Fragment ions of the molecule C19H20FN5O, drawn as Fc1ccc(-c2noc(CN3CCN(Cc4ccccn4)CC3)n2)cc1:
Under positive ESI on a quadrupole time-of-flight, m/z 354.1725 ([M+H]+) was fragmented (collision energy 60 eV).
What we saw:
+++ 30-100%:
92.050, 97.077, 98.085
++ 5-30%:
83.061, 106.066, 118.066, 133.077, 147.092
